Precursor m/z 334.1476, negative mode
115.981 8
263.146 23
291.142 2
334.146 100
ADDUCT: [M-H]-
FORMULA: C18H25NO3S
FRAGMENTS: 263.146 C16H23OS-, 115.981 C3H2NO2S-
SMILES: CC(C)(C)c1cc(CC2SC(=O)NC2=O)cc(C(C)(C)C)c1O
INSTRUMENT: Orbitrap ID-X
COLLISION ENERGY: NCE 20%
